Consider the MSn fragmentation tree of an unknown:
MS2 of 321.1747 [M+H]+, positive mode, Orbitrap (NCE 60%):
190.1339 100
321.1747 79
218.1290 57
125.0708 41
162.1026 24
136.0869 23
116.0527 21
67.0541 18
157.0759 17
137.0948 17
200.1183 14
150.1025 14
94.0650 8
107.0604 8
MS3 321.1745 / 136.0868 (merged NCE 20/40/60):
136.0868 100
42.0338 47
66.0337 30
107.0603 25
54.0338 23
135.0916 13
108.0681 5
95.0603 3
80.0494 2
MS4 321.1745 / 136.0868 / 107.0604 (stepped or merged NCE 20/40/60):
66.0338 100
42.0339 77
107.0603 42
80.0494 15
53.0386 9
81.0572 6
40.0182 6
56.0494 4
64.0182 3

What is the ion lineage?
C16H25N4OS+, minus C9H15NOS gives C7H10N3+, minus CH3N gives C6H7N2+
formula	C16H24N4OS
smiles	Cc1cc(N2CCCC(C(=O)N3CCSCC3)C2)nc(C)n1
name	4-[1-(2,6-dimethylpyrimidin-4-yl)piperidine-3-carbonyl]thiomorpholine
